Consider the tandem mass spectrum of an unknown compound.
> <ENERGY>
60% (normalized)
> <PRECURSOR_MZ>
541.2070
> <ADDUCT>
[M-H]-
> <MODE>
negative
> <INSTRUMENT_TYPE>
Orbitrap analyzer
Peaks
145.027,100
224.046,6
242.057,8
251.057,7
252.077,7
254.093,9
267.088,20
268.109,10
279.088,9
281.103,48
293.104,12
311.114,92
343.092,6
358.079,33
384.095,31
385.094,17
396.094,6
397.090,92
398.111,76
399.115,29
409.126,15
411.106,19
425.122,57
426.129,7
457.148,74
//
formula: C28H29F3N4O4
smiles: Cc1ncc(NC(=O)c2cccc(C(F)(F)F)c2)cc1-c1cnc(OC2CCOCC2)c(N2CCOCC2)c1
